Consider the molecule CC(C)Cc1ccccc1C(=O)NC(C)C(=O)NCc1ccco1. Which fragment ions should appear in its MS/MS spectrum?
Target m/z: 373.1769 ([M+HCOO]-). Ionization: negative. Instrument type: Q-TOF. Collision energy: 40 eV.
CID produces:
91.0562 3
96.0447 100
116.0500 2
176.1089 6
193.0628 4
202.1243 6
204.1385 4
247.1369 2
247.1418 10
327.1695 38
